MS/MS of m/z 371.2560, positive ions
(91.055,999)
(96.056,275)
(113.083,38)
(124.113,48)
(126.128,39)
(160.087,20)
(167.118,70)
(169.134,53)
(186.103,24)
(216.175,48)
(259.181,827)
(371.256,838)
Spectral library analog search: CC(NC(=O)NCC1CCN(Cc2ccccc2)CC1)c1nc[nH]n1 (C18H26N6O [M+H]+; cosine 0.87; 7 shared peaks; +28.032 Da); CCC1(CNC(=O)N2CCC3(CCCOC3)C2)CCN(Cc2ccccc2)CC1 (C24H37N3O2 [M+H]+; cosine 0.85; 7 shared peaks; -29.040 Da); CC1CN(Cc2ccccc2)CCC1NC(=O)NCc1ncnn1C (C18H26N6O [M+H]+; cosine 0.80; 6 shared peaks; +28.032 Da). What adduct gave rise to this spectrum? [M+H]+. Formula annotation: C20H30N6O. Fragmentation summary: 259.181 C16H23N2O+; 216.175 C15H22N+; 169.134 C9H17N2O+; 167.118 C9H15N2O+; 126.128 C8H16N+; 124.113 C8H14N+; 96.056 C4H6N3+; 91.055 C7H7+. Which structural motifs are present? tertiary amine, urea, benzene ring, piperidine. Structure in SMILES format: C(NC(=O)NC(C)c1nc[nH]n1)C1(CC)CCN(Cc2ccccc2)CC1. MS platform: Bruker timsTOF Pro 2. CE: stepped 20/40/60 eV. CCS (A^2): 190.9.
